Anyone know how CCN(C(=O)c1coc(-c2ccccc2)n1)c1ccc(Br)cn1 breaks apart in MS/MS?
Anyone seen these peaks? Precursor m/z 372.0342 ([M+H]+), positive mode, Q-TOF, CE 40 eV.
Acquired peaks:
77.039:3[C6H5+] 89.039:8 105.034:17 116.050:98[C8H6N+] 144.045:48[C9H6NO+] 171.056:24[C10H7N2O+] 172.040:100[C10H6NO2+] 190.051:5 198.951:2[C6H4BrN2O+] 212.966:3[C7H6BrN2O+] 240.997:2 325.994:2[C15H9BrN3O+]
CCS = 177.4
